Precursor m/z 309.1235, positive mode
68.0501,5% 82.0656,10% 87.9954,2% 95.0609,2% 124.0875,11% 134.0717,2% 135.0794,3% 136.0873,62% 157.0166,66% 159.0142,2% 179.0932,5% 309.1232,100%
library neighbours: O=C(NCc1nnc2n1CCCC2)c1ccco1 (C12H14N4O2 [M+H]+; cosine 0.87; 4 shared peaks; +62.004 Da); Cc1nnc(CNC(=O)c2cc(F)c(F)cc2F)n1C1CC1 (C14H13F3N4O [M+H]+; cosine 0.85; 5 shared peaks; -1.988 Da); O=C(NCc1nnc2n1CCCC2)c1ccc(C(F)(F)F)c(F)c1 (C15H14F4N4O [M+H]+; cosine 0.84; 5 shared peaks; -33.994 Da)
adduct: [M+H]+
formula: C13H17ClN6O
fragments: 179.0932 C8H11N4O+, 157.0166 C6H6ClN2O+, 136.0873 C7H10N3+, 124.0875 C6H10N3+
groups: amide; pyrazole; aryl chloride
name: 4-chloro-N-[(5-cyclopropyl-4-methyl-4H-1,2,4-triazol-3-yl)methyl]-1,5-dimethyl-1H-pyrazole-3-carboxamide
smiles: Cc1c(Cl)c(C(=O)NCc2nnc(C3CC3)n2C)nn1C
instrument: Bruker timsTOF Pro 2
collision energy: stepped 20/40/60 eV
ccs: 175.9
